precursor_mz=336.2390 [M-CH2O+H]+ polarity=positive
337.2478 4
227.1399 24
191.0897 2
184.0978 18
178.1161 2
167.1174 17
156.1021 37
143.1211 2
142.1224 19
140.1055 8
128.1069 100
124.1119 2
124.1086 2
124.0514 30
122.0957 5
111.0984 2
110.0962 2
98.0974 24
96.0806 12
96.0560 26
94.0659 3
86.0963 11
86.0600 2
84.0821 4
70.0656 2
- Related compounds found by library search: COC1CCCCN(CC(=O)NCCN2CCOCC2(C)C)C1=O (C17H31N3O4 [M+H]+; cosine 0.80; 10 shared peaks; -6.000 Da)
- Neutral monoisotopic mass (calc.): 365.2427
- Anyone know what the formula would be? C18H31N5O3
- What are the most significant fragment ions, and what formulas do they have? 156.1021 C8H14NO2+, 128.1069 C7H14NO+, 124.0514 C5H6N3O+
- double_bond_equivalents: 6
- Connectivity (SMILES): C(N1CC2(C1)CN(C(=O)CCc1nnc[nH]1)CC(C)(C)O2)C(C)(O)CC
- Which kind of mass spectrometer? Bruker timsTOF Pro 2
- Energy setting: 40 eV
- CCS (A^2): 180.4
